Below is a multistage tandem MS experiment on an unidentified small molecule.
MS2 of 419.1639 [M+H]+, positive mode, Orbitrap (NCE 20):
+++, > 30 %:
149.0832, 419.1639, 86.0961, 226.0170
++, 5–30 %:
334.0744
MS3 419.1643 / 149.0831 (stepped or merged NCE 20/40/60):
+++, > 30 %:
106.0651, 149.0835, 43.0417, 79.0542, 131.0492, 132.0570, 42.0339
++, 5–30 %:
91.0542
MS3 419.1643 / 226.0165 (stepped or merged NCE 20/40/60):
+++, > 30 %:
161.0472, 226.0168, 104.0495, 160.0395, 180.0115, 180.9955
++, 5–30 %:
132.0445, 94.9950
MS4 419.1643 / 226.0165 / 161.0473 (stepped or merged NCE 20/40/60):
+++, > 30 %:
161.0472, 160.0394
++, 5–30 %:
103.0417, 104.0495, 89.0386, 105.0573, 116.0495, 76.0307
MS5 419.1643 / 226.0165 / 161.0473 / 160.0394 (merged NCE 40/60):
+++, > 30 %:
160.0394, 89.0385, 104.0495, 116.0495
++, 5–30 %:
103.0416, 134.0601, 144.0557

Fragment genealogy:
C21H27N2O5S+, minus C12H16NO4S gives C9H11NO+
C21H27N2O5S+, minus C12H19NO gives C9H8NO4S+
What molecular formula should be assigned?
C21H26N2O5S
Identify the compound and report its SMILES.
COc1ccccc1C(CNS(=O)(=O)c1ccc2c(c1)OCO2)N1CCCCC1
